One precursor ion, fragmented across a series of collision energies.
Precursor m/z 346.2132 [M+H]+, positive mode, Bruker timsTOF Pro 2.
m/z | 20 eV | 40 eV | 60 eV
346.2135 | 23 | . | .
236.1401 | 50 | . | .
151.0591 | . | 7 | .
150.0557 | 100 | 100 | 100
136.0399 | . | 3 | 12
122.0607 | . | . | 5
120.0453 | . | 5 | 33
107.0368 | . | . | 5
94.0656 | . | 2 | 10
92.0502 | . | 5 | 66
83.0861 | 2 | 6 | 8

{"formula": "C19H27N3O3", "smiles": "COc1nc(C)ccc1C(=O)N1CCN(C(=O)C2CCCCC2)CC1", "name": "1-cyclohexanecarbonyl-4-(2-methoxy-6-methylpyridine-3-carbonyl)piperazine"}
